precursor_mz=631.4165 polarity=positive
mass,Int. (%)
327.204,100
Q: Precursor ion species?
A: [2M+Na]+
Q: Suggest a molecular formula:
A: C18H28N2O2
Q: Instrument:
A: Bruker timsTOF Pro 2
Q: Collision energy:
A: 20/40/60 eV combined
Q: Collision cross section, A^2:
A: 243.1
